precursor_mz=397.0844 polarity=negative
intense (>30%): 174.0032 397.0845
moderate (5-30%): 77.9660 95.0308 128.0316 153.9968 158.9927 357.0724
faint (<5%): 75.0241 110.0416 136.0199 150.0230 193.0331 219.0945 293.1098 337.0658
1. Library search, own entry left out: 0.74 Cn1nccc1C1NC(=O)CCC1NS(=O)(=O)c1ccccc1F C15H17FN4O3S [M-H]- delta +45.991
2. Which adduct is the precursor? [M-H]-
3. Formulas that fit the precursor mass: C9H19F4N6O3PS (+0.9 ppm), C18H17F3N2O3S (+1.2 ppm), C14H23ClF4O4S (-6.3 ppm); 215 CHNOPSFCl formulas within 10 ppm
4. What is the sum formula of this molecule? C18H17F3N2O3S
5. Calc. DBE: 10
6. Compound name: N-(2,3-difluorophenyl)-1-(2-fluorobenzenesulfonyl)piperidine-4-carboxamide
7. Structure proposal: O=C(Nc1cccc(F)c1F)C1CCN(S(=O)(=O)c2ccccc2F)CC1
8. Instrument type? Bruker timsTOF Pro 2
9. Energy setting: stepped 20/40/60 eV
10. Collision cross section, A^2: 181.3
